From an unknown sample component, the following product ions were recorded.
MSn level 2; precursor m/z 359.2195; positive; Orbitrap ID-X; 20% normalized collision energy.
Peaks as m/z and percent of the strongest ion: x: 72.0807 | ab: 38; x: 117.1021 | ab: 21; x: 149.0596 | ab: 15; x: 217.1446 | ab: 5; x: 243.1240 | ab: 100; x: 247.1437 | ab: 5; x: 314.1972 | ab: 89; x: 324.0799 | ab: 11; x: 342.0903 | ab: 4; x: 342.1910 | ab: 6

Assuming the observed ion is [M+H]+, M is 359.2195 - 1.0073 = 358.2122 Da.
With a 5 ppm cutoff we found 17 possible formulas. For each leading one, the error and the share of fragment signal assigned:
C10H28ClFN10O +0.6 ppm, 89%
C18H26N6O2 +1.4 ppm, 95%
C14H31FN2O7 +1.9 ppm, 86%
C18H34N2OS2 +2.7 ppm, 86%
Going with C18H26N6O2 here - most fragments fit it, +1.4 ppm off, RDBE 9.
How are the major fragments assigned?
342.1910 C18H24N5O2+, loss of ammonia (H3N)
314.1972 C17H24N5O+, loss of formamide (or NH3 + CO) (CH3NO)
243.1240 C13H15N4O+, loss of C5H12N2O
217.1446 C12H17N4+, loss of C6H10N2O2
117.1021 C5H13N2O+, loss of C13H14N4O
72.0807 C4H10N+, loss of C14H17N5O2
Hence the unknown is CCCc1c(NC(=O)NC(CCC)C(N)=O)cnn1-c1cc(C)ccn1, corresponding to C18H26N6O2.
